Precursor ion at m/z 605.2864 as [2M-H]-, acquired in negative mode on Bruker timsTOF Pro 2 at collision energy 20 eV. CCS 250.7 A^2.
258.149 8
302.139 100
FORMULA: C17H21NO4
GROUPS: carboxylic acid; amide; methoxy; benzene ring
SMILES: COc1cc(CNC(=O)C2CC3CCC2C3)ccc1C(=O)O
NAME: 4-[({bicyclo[2.2.1]heptan-2-yl}formamido)methyl]-2-methoxybenzoic acid
